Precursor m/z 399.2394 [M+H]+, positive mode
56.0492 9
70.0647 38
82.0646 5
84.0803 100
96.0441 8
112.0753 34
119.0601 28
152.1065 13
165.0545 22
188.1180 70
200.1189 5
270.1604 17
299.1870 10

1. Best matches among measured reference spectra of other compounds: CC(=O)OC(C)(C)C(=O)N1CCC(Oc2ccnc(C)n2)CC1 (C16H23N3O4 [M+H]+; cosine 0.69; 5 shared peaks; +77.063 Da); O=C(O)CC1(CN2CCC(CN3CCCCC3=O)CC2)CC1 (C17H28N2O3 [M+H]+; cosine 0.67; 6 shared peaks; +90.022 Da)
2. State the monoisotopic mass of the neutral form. 398.2318
3. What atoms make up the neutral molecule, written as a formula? C22H30N4O3
4. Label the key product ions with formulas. 270.1604 C16H20N3O+, 188.1180 C11H14N3+, 165.0545 C9H9O3+, 152.1065 C9H14NO+, 119.0601 C7H7N2+, 112.0753 C6H10NO+, 84.0803 C5H10N+, 70.0647 C4H8N+
5. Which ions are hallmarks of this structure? 84.0803 = tetrahydropyridinium (piperidine type); 70.0647 = pyrrolinium (proline/pyrrolidine immonium)
6. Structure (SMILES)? CC(C)(C)OC(=O)N1CCCC(C(=O)N2CCC(n3cnc4ccccc43)C2)C1
7. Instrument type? Orbitrap ID-X
8. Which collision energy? NCE 60%
